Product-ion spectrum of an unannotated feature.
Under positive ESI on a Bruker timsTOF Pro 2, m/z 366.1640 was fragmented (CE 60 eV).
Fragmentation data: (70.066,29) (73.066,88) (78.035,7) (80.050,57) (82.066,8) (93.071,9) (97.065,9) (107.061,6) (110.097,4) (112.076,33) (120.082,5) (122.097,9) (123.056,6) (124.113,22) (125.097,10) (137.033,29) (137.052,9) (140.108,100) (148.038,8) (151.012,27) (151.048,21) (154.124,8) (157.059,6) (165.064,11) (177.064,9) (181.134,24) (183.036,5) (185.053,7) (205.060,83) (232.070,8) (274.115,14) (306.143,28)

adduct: [M+H]+
formula: C15H22F3N3O4
smiles: CC(C)(OC)C(=O)N1CCC(OC)(c2nc(CC(F)(F)F)no2)CC1
